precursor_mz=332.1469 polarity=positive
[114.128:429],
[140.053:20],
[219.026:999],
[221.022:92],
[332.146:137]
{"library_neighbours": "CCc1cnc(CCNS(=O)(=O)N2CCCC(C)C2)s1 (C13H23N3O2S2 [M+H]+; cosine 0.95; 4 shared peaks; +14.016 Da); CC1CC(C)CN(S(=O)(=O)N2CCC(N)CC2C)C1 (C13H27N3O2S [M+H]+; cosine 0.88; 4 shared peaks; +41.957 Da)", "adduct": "[M+H]+", "formula": "C14H25N3O2S2", "smiles": "CCc1cnc(CCNS(=O)(=O)N2CC(C)CC(C)C2)s1", "name": "N-[2-(5-ethyl-1,3-thiazol-2-yl)ethyl]-3,5-dimethylpiperidine-1-sulfonamide", "instrument": "Bruker timsTOF Pro 2", "collision_energy": "20 eV", "ccs": "178.4"}
